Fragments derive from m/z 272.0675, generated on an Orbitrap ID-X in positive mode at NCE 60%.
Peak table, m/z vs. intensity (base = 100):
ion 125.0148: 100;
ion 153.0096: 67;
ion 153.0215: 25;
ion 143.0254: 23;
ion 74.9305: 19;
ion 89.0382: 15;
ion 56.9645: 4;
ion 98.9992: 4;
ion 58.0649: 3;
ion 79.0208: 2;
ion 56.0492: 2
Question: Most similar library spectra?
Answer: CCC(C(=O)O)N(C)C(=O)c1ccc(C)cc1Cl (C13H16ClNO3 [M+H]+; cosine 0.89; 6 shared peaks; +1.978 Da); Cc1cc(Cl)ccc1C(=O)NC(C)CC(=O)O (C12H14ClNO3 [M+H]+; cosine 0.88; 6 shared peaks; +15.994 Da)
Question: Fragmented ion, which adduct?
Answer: [M+H]+
Question: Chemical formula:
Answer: C12H14ClNO4
Question: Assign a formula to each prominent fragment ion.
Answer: 153.0096 C8H6ClO+; 125.0148 C7H6Cl+; 89.0382 C7H5+
Question: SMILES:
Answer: Cc1ccc(C(=O)NCC(C)(O)C(=O)O)cc1Cl
